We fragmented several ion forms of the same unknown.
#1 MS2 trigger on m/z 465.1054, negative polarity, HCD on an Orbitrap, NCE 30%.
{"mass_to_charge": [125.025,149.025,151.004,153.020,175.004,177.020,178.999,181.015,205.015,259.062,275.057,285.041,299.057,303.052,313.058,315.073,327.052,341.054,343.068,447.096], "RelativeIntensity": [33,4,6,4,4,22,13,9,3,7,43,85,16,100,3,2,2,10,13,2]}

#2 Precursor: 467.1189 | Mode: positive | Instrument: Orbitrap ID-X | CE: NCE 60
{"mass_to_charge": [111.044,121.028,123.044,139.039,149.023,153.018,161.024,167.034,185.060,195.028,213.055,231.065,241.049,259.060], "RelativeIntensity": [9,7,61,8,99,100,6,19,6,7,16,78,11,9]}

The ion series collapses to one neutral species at 466.1127 from 465.1054 as [M-H]-; 466.1116 from 467.1189 as [M+H]+.
Formula: C21H22O12. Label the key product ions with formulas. from the [M+H]+ precursor, 231.065 C13H11O4+, 167.034 C8H7O4+, 153.018 C7H5O4+, 149.023 C8H5O3+, 123.044 C7H7O2+. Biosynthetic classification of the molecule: Shikimates and Phenylpropanoids / Flavonoids / Dihydroflavonols. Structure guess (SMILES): c12cc(OC3OC(CO)C(O)C(O)C3O)cc(O)c1C(=O)C(O)C(c1ccc(O)c(O)c1)O2. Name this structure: Taxifolin 7-glucoside.
